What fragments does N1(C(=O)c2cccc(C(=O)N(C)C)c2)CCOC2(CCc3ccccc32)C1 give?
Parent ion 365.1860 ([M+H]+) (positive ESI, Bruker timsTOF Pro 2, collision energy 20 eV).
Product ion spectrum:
129.071 : 0.089, 172.114 : 0.041, 176.071 : 0.440, 194.082 : 0.113, 219.114 : 0.024, 220.098 : 0.129, 237.124 : 1.000, 320.130 : 0.046, 365.187 : 0.667
Ion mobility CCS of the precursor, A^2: 186.7
